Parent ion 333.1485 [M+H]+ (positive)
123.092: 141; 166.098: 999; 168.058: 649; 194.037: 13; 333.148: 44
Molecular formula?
C17H21ClN4O
Canonical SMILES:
c1c(CC(C)NC(=O)N2CCc3ccc(Cl)cc3C2)n[nH]c1C
MS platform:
Bruker timsTOF Pro 2
Energy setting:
20 eV
Collision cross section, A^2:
184.5
